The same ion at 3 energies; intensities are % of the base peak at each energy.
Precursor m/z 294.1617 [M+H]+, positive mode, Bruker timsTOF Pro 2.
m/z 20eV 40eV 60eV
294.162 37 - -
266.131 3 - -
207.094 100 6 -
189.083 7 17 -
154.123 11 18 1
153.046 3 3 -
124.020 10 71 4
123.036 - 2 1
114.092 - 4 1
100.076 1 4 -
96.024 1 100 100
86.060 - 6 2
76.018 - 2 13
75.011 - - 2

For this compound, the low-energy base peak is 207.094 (C11H12FN2O+) and the high-energy base peak is 96.024 (C5H3FN+).
Fragment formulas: 207.094 C11H12FN2O+, 189.083 C11H10FN2+, 154.123 C9H16NO+, 124.020 C6H3FNO+, 96.024 C5H3FN+, 76.018 C5H2N+
Candidate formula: C15H20FN3O2
Any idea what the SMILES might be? CC1C(N2CCOCC2)CCN1C(=O)c1ccc(F)cn1
